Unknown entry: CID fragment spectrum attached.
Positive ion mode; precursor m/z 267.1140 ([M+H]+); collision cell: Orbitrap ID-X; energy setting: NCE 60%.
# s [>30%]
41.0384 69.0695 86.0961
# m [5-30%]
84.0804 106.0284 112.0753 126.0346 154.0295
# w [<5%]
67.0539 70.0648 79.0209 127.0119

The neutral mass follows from [M+H]+ as 267.1140 - 1.0073 = 266.1067 Da.
11 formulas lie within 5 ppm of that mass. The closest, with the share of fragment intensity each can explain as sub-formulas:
C13H15FN2O3 +0.2 ppm, 99%
C8H16ClFN6O +3.4 ppm, 92%
C7H16FN6O2P +4.1 ppm, 93%
C16H14N2O2 +4.5 ppm, 91%
Result: C13H15FN2O3 explains the most MS/MS signal at +0.2 ppm, RDBE 7.
The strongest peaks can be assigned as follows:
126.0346 C6H5FNO+, loss of C7H11NO2
112.0753 C6H10NO+, loss of C7H6FNO2
86.0961 C5H12N+, loss of C8H4FNO3
69.0695 C5H9+, loss of C8H7FN2O3
41.0384 C3H5+, loss of C10H11FN2O3
Substructures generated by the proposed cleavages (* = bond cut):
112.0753 *C(=O)N1CCCCC1
86.0961 *N1CCCCC1
69.0695 *CCCCC*
Taken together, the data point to O=C(O)c1ccc(NC(=O)N2CCCCC2)c(F)c1 (C13H15FN2O3).
